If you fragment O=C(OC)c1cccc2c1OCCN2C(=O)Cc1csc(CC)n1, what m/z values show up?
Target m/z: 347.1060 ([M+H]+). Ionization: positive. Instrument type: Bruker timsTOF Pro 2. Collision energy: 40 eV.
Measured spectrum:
126.038	100	C6H8NS+
162.055	41	C9H8NO2+
154.033	14	C7H8NOS+
70.996	11
134.060	2	C8H8NO+
